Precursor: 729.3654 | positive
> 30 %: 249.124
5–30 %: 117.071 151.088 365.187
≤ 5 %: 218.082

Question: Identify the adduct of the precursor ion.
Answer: [2M+H]+
Question: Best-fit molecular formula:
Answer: C22H24N2O3
Question: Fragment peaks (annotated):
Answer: 365.187 C22H25N2O3+; 249.124 C13H17N2O3+; 218.082 C12H12NO3+; 151.088 C8H11N2O+; 117.071 C9H9+
Question: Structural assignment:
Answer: CN(C(=O)c1cccc(NC(=O)C2CCCO2)c1)C1CCc2ccccc21
Question: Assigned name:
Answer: N-{3-[(2,3-dihydro-1H-inden-1-yl)(methyl)carbamoyl]phenyl}oxolane-2-carboxamide
Question: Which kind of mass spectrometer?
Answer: Bruker timsTOF Pro 2
Question: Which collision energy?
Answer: 40 eV
Question: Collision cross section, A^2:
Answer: 275.4
